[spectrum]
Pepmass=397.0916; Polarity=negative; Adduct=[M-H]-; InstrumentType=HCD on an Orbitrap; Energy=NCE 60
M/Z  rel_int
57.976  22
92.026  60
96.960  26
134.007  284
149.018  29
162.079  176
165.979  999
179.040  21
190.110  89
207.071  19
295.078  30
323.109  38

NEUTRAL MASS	398.0984
FRAGMENTS	190.110 C9H12N5-; 165.979 C7H4NS2-; 162.079 C7H8N5-; 134.007 C7H4NS-
FORMULA	C18H18N6OS2
NAME	2-(1,3-benzothiazol-2-ylsulfanyl)-N-[5-cyano-2-(diethylamino)-4-pyrimidinyl]acetamide
SMILES	CCN(CC)c1ncc(C#N)c(NC(=O)CSc2nc3ccccc3s2)n1
